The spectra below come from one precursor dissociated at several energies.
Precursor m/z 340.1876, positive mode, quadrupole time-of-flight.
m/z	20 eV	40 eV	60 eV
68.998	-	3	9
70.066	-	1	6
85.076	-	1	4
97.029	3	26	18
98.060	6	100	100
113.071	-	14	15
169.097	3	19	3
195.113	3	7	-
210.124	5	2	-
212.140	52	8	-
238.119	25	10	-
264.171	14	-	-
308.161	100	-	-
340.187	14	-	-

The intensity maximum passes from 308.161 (C15H22N3O4+) at low energy to 98.060 (C5H8NO+) at high energy.
adduct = [M+H]+
fragments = 308.161 C15H22N3O4+; 264.171 C14H22N3O2+; 238.119 C11H16N3O3+; 212.140 C10H18N3O2+; 169.097 C8H13N2O2+; 113.071 C5H9N2O+; 98.060 C5H8NO+; 97.029 C5H5O2+
formula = C16H25N3O5
smiles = CCC(C(=O)OC)C(=O)N1CCN(C(=O)C(=O)N2CCCC2)CC1
